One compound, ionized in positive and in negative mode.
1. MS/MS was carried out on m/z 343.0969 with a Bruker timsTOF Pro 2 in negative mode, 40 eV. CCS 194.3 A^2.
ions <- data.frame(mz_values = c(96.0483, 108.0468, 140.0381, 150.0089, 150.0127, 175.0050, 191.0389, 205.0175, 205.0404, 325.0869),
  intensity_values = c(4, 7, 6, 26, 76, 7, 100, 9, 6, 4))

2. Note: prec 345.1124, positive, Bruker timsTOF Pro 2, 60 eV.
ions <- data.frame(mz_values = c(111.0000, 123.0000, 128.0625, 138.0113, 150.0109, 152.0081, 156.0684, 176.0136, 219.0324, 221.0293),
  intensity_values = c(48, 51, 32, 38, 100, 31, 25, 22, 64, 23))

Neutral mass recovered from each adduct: 344.1042 from 343.0969 as [M-H]-, 344.1051 from 345.1124 as [M+H]+.
1. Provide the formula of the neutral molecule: C17H17ClN4O2
2. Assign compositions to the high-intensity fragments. from the [M-H]- precursor, 205.0175 C10H6ClN2O-; 191.0389 C10H8ClN2-; 175.0050 C9H4ClN2-; 140.0381 C9H4N2-; 108.0468 C6H6NO-
3. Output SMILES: Cc1nn(-c2ccc(Cl)cc2)cc1C(=O)NCc1nc(C)c(C)o1
